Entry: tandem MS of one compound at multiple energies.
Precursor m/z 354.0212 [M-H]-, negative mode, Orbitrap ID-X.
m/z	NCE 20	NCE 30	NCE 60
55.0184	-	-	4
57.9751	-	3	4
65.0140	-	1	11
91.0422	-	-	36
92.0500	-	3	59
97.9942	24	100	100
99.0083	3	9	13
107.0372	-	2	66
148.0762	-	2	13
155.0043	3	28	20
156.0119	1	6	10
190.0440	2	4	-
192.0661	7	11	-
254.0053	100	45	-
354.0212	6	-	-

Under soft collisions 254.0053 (C9H8N3O2S2-) leads; under hard collisions 97.9942 (C3H2N2S-) leads.
Write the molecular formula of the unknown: C13H13N3O5S2. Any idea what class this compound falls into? Benzene and substituted derivatives / Benzenesulfonamides. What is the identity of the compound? succinylsulfathiazole. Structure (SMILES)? O=C(O)CCC(=O)Nc1ccc(S(=O)(=O)Nc2nccs2)cc1.
